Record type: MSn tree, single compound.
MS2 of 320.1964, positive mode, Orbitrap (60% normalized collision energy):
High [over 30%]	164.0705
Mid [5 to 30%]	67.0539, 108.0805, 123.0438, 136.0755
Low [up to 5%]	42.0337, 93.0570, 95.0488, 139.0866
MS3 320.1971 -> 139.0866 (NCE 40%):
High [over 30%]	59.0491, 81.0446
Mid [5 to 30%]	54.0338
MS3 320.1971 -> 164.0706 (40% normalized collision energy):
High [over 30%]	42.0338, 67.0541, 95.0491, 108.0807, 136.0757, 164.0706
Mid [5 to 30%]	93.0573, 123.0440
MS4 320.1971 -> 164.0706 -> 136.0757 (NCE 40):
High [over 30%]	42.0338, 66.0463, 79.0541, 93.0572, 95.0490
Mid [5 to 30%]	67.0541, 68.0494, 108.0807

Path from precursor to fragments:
C17H26N3O3+ -(C10H15NO2)-> C7H11N2O+
C17H26N3O3+ -(C8H16N2O)-> C9H10NO2+ -(CO)-> C8H10NO+
- Note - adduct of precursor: [M+H]+
- What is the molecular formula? C17H25N3O3
- Predicted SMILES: CCc1cc(C(=O)N(CC(=O)NC)CC2CCC2)cn(C)c1=O
